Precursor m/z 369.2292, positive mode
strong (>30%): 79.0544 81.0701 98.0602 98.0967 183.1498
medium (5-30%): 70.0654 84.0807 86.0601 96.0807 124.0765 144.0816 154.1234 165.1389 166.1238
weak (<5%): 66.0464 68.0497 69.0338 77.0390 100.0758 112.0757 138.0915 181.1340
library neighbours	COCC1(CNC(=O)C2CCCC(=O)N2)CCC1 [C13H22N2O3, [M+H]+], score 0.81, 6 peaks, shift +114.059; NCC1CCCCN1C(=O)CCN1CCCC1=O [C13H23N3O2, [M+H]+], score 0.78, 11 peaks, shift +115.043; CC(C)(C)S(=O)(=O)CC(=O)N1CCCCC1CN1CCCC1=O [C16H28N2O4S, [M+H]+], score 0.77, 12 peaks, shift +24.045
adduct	[M+H]+
candidate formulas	C18H29FN4O3 (-1.2 ppm), C21H28N4O2 (+1.9 ppm), C18H32N4O2S (-7.3 ppm), C19H27F3N4 (+8.5 ppm), C17H24N10 (+9.2 ppm); 41 CHNOPSFCl formulas within 10 ppm
formula	C21H28N4O2
fragments	98.0967 C6H12N+; 98.0602 C5H8NO+; 81.0701 C6H9+
diagnostic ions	84.0807 = tetrahydropyridinium (piperidine type); 70.0654 = pyrrolinium (proline/pyrrolidine immonium)
smiles	O=C1CCCN1CC1CCCCN1C(=O)NCCc1ccc2[nH]ccc2c1
instrument	Bruker timsTOF Pro 2
collision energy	60 eV
ccs	185.6
